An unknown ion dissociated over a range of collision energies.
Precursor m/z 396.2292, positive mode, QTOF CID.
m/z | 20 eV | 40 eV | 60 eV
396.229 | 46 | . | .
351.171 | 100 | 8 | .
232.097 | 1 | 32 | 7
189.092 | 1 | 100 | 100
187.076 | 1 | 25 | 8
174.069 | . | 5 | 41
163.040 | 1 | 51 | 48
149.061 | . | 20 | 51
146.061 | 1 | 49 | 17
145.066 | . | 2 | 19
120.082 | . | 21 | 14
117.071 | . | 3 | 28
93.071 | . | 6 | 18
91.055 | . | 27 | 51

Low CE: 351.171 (C21H23N2O3+) most intense. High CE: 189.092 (C12H13O2+) most intense.
Precursor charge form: [M+H]+. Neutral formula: C23H29N3O3. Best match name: 2-(2,3-dihydro-1,4-benzodioxin-5-yl)-N-({4-[(dimethylamino)methyl]phenyl}methyl)pyrrolidine-1-carboxamide. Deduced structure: CN(C)Cc1ccc(CNC(=O)N2CCCC2c2cccc3c2OCCO3)cc1.
